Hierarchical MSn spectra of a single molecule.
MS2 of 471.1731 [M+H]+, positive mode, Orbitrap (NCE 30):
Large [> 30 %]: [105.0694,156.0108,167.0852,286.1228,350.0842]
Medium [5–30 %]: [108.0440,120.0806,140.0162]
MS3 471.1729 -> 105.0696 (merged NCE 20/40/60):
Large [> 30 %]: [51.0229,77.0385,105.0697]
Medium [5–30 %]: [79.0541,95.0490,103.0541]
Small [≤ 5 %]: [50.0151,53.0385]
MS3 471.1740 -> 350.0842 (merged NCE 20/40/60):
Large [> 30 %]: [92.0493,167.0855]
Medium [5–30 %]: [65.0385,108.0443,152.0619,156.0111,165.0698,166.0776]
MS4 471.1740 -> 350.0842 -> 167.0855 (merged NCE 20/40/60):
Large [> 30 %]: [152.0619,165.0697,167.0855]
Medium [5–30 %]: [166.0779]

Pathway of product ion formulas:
C28H27N2O3S+ -(C20H18N2O3S)-> C8H9+
C28H27N2O3S+ -(C8H11N)-> C20H16NO3S+ -(C7H5NO3S)-> C13H11+
{"formula": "C28H26N2O3S", "smiles": "O=C(Nc1ccc(S(=O)(=O)NCCc2ccccc2)cc1)C(c1ccccc1)c1ccccc1"}
